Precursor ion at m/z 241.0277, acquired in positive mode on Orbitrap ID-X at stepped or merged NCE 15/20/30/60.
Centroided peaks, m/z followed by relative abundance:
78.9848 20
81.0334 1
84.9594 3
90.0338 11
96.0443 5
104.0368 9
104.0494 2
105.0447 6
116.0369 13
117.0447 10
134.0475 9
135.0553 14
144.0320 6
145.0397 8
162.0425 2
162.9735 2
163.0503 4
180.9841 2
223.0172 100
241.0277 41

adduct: [M+H]+
candidate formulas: C9H8N2O4S (-0.2 ppm), C9H14ClFS2 (-2.2 ppm), C9H5F5O2 (-2.3 ppm), C6H9FN2O5S (-5.0 ppm); 13 CHNOPSFCl formulas within 5 ppm
formula: C9H8N2O4S
fragments: 223.0172 C9H7N2O3S+, 135.0553 C7H7N2O+, 78.9848 CH3O2S+
smiles: CS(=O)(=O)c1nc(C(=O)O)c2ccccn12
